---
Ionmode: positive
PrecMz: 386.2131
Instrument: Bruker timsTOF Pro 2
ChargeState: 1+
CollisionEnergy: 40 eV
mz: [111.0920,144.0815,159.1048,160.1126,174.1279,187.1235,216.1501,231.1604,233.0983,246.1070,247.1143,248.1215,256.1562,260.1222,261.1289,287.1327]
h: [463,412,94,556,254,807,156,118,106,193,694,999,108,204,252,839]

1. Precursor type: [M+H]+
2. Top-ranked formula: C19H27N7S
3. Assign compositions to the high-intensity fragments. 261.1289 C14H19N3S+; 260.1222 C14H18N3S+; 248.1215 C13H18N3S+; 247.1143 C13H17N3S+; 246.1070 C13H16N3S+; 233.0983 C12H15N3S+; 216.1501 C13H18N3+
4. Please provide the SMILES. C(CCC)n1nnnc1CSc1nnc(-c2ccc(C(C)(C)C)cc2)n1C
